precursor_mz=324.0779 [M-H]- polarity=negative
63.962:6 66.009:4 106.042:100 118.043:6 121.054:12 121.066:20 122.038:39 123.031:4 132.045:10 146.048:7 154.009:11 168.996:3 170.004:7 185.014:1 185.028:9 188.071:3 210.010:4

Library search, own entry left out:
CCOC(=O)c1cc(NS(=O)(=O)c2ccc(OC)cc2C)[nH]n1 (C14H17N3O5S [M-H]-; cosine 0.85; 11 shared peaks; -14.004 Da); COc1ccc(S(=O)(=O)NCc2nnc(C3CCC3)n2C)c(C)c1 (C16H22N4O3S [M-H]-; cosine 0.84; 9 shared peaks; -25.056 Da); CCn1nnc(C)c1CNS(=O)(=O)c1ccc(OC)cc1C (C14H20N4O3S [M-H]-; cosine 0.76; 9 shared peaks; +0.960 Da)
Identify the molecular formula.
C12H15N5O4S
Key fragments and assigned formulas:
185.028 C8H9O3S-, 123.031 C4H3N4O-, 121.066 C8H9O-, 66.009 C2N3-, 63.962 O2S-
Structure, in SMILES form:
CNC(=O)c1nn[nH]c1NS(=O)(=O)c1ccc(OC)c(C)c1
MS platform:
Bruker timsTOF Pro 2
CE:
60 eV
Collision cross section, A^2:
175.1
